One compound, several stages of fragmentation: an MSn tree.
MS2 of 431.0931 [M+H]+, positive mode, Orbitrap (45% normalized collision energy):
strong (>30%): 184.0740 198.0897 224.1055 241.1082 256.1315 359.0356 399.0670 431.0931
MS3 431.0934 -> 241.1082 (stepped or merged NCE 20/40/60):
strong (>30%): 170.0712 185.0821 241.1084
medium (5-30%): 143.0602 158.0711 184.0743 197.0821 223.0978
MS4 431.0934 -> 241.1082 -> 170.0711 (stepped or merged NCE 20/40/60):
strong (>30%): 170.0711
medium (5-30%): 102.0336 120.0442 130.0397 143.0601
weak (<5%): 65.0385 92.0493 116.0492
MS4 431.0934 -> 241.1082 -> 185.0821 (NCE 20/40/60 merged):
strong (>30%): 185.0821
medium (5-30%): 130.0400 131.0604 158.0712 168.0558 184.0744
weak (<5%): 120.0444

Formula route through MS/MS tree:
C20H20ClN4O3S+ -(C7H7ClO2S)-> C13H13N4O+ -(C3H4O)-> C10H9N4+
Formula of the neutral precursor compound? C20H19ClN4O3S. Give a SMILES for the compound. COCCCn1c(N)c(S(=O)(=O)c2ccc(Cl)cc2)c2nc3ccccc3nc21.
